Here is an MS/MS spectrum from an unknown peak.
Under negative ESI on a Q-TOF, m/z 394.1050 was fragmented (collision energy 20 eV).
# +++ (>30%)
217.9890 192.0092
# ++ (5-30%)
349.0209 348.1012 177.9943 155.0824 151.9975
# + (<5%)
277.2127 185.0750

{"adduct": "[M+HCOO]-", "formula": "C14H18F3N3O2S", "groups": "amide; thioether; pyridine; trifluoromethyl", "smiles": "CCNC(=O)CN(CC)C(=O)CSc1ccc(C(F)(F)F)cn1"}
